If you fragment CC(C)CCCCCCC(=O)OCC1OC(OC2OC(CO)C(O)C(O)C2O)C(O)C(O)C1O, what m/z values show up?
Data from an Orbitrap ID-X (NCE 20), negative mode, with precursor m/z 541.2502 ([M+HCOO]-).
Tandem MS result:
| m/z | rel. int. |
|---|---|
| 87.009 | 37 |
| 101.024 | 25 |
| 143.035 | 32 |
| 171.139 | 441 |
| 323.096 | 999 |
| 341.106 | 28 |
| 495.242 | 122 |
